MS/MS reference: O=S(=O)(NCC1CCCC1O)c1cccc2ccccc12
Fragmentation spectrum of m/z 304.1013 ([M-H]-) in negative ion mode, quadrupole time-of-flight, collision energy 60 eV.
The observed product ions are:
strong (>30%): 142.066
medium (5-30%): 127.056 [C10H7-] 143.050
weak (<5%): 77.965 [NO2S-] 78.973 [HNO2S-] 79.980 [H2NO2S-] 206.027 [C10H8NO2S-]
Ion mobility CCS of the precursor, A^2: 171.1
